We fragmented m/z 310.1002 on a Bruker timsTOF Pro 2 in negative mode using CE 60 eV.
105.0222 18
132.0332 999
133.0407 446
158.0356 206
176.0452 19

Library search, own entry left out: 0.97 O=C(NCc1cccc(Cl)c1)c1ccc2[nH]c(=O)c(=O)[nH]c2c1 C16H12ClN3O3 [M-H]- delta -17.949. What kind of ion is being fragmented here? [M-H]-. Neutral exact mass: 311.1070. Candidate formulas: C17H14FN3O2 (+1.5 ppm), C6H17ClF3N7O2 (-3.1 ppm), C9H18FN5O4S (+3.6 ppm), C12H17N5O3S (+7.3 ppm); 39 CHNOPSFCl formulas within 10 ppm. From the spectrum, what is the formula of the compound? C17H14FN3O2. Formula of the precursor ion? C17H13FN3O2-. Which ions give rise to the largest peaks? 158.0356 C8H4N3O-, 133.0407 C7H5N2O-, 132.0332 C7H4N2O-. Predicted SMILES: O=C(NC1CCc2ccc(F)cc21)c1ccc2[nH]c(=O)[nH]c2c1.
